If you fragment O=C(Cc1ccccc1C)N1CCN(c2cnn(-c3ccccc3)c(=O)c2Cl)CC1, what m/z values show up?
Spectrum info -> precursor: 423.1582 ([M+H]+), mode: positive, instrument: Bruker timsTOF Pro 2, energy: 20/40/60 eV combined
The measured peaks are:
|MZ|height (%)|
|:-:|:-:|
|77.0398|5|
|105.0710|33|
|172.0752|3|
|198.0439|4|
|202.1232|5|
|220.0401|3|
|234.0442|2|
|248.0593|8|
|255.1245|4|
|291.1014|63|
|423.1593|100|
CCS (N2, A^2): 194.8
